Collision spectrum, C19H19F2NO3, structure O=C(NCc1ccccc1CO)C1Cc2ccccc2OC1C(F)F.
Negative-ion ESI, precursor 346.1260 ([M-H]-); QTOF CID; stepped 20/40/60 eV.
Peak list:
strong (>30%): 143.051 [C10H7O-] 306.114 [C19H16NO3-]
medium (5-30%): 134.061 [C8H8NO-] 288.104 326.122 [C19H17FNO3-] 346.128 [C19H18F2NO3-]
CCS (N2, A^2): 180.2
